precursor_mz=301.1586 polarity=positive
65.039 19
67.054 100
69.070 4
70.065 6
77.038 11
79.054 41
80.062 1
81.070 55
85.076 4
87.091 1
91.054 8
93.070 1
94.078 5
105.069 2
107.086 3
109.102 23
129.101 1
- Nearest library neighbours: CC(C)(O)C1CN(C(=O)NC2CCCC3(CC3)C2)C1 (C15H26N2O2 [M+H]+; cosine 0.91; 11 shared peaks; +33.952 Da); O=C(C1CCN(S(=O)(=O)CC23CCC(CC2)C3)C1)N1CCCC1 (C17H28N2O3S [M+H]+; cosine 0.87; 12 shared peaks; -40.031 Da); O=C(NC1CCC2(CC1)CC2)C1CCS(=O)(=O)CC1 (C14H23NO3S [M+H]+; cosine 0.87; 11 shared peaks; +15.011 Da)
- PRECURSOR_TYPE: [M+H]+
- Assigned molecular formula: C14H24N2O3S
- Formula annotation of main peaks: 109.102 C8H13+; 81.070 C6H9+; 79.054 C6H7+; 67.054 C5H7+; 65.039 C5H5+
- Which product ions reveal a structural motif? 70.065 = pyrrolinium (proline/pyrrolidine immonium)
- Calc. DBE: 4
- Functional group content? amide; sulfonamide; pyrrolidine
- Translate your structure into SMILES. CC(=O)NC1CCN(S(=O)(=O)CC23CCC(CC2)C3)C1
- Which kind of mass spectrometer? Bruker timsTOF Pro 2
- Which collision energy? 60 eV
- CCS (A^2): 170.0
